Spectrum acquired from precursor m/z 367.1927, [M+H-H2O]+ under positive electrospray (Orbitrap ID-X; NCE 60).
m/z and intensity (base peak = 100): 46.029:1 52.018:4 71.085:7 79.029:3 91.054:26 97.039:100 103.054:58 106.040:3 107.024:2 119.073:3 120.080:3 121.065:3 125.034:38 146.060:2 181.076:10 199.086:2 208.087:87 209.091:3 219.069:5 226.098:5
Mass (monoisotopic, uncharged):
384.1969
Deduce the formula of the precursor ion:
C19H24BN4O3+
For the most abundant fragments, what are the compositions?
226.098 C13H12N3O+, 208.087 C13H10N3+, 103.054 C8H7+, 91.054 C7H7+, 71.085 C5H11+
What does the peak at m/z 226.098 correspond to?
C13H12N3O+
Assign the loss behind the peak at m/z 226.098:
C6H12BNO2
Diagnostic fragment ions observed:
120.080 = phenylalanine immonium; 91.054 = benzyl/tropylium
Top-ranked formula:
C19H25BN4O4
Calculate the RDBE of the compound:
10
Compound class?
Organic acids and derivatives > Carboxylic acids and derivatives > Amino acids, peptides, and analogues
Structural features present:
amide, benzene ring
Tentative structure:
CC(C)CC(NC(=O)C(Cc1ccccc1)NC(=O)c1cnccn1)B(O)O
What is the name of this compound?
Bortezomib
